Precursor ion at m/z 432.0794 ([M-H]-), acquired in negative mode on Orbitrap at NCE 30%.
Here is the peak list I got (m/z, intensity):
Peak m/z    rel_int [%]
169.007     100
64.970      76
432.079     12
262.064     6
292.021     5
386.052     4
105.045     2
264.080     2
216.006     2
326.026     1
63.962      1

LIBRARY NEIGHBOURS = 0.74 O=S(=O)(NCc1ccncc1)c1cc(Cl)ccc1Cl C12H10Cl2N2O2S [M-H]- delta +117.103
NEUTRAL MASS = 433.0878
CANDIDATE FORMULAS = C11H22ClFN7O4PS (+0.6 ppm), C16H21FN3O6PS (-1.4 ppm), C12H24ClN5O6S2 (+2.4 ppm), C18H19N5O4S2 (-2.7 ppm); 143 CHNOPSFCl formulas within 5 ppm
FORMULA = C18H19N5O4S2
PRECURSOR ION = C18H18N5O4S2-
FRAGMENTS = 64.970 HO2S-
NAME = 2-METHYL-N-[(PYRIDIN-3-YL)METHYL]-5-[5-(PYRROLIDINE-1-CARBONYL)-1,3,4-OXADIAZOL-2-YL]THIOPHENE-3-SULFONAMIDE
SMILES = c1(CNS(=O)(=O)c2cc(-c3nnc(C(=O)N4CCCC4)o3)sc2C)cccnc1
